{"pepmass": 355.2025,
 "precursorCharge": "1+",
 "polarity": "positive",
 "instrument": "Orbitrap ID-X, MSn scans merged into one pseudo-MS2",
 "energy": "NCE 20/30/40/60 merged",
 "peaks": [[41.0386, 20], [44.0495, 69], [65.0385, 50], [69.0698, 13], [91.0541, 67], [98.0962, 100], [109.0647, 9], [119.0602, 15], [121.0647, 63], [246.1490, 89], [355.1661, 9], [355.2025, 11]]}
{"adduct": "[M+H]+", "formula": "C21H26N2O3", "fragments": "246.1490 C15H20NO2+; 98.0962 C6H12N+; 44.0495 C2H6N+", "smiles": "COc1ccccc1CC(=O)N1CCCC(COc2cccc(C)n2)C1"}
